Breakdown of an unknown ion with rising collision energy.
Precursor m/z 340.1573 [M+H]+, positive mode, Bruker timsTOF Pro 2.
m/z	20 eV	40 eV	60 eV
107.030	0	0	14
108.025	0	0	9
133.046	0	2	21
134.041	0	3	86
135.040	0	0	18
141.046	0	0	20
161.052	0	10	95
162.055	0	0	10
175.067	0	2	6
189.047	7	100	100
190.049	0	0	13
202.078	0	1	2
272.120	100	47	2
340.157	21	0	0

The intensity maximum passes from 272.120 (C15H15FN3O+) at low energy to 189.047 (C10H6FN2O+) at high energy.
Fragments	272.120 C15H15FN3O+; 189.047 C10H6FN2O+; 161.052 C9H6FN2+; 134.041 C8H5FN+; 107.030 C7H4F+
Formula	C18H18FN5O
Smiles	C(C1CCCN1C(=O)c1ccc(-n2cccn2)c(F)c1)n1cccn1
